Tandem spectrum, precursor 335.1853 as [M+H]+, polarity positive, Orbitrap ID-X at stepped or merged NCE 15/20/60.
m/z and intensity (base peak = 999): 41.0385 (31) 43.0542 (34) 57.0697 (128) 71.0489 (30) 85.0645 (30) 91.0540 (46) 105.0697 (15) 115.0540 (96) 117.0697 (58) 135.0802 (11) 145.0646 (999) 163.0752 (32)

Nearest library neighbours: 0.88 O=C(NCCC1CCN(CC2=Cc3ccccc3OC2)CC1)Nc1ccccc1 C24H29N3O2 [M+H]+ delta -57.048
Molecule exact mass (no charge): 334.1780
Give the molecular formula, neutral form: C19H26O5
MS2 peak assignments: 145.0646 C10H9O+, 117.0697 C9H9+, 115.0540 C9H7+, 91.0540 C7H7+, 57.0697 C4H9+
Top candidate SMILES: CCC(C)C(=O)Oc1cc(C)ccc1C1(COC(=O)C(C)C)CO1
